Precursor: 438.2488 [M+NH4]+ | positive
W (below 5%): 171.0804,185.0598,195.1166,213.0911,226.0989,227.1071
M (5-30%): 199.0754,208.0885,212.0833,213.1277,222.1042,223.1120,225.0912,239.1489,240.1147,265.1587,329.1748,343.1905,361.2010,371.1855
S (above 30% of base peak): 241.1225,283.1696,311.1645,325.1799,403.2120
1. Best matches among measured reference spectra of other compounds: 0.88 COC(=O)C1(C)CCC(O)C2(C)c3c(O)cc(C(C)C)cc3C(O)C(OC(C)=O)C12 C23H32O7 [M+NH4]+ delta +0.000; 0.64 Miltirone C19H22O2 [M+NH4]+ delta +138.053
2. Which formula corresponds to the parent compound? C23H32O7
3. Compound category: Prenol lipids / Diterpenoids
4. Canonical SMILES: COC(=O)C1(C)CCC(O)C2(C)c3cc(O)c(C(C)C)cc3C(O)C(OC(C)=O)C12
5. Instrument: Orbitrap ID-X
6. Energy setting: merged NCE 15/20/60
